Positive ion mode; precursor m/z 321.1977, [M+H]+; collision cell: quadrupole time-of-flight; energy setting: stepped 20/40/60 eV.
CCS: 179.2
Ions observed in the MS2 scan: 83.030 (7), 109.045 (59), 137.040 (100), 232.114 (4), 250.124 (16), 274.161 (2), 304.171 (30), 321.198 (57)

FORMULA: C18H25FN2O2
SMILES: Cc1c(F)cccc1C(=O)N1CCC(C2CC(N)CCO2)CC1
